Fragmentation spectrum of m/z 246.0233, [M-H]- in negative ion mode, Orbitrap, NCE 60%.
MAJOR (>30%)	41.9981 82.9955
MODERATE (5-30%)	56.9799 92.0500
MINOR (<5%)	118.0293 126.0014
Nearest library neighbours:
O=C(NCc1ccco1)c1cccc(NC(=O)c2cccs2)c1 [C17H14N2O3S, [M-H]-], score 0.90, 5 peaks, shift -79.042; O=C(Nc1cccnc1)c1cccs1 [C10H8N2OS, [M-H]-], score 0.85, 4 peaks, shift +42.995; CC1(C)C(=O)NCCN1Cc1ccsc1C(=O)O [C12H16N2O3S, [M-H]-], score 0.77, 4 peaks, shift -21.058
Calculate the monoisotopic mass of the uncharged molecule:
247.0303
Molecular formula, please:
C12H9NO3S
The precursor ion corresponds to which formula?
C12H8NO3S-
Deduced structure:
O=C(O)c1cccc(NC(=O)c2cccs2)c1
